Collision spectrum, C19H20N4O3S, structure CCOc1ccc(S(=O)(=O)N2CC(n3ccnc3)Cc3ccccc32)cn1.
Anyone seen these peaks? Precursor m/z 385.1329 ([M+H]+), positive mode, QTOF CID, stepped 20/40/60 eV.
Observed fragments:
high | 130.066 [C9H8N+]; 385.134 [C19H21N4O3S+]
mid | 169.077 [C11H9N2+]; 317.096 [C16H17N2O3S+]; 186.023 [C7H8NO3S+]; 77.039 [C6H5+]; 199.111
low | 141.996 [C5H4NO2S+]; 107.037; 103.055 [C8H7+]; 122.061 [C7H8NO+]; 188.038 [C7H10NO3S+]
CCS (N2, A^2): 189.5
